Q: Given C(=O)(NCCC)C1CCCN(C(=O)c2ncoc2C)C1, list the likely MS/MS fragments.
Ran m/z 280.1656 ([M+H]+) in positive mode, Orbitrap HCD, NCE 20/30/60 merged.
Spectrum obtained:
68.0129|18[C3H2NO+] 84.0806|5[C5H10N+] 110.0236|14[C5H4NO2+] 128.0341|100 153.1388|63[C9H17N2+] 193.0975|6[C10H13N2O2+] 221.0926|32[C11H13N2O3+] 280.1660|31[C14H22N3O3+]
